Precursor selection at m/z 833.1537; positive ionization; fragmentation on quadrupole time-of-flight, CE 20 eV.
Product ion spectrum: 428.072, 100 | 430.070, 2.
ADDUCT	[2M+Na]+
FORMULA	C18H19N3O4S2
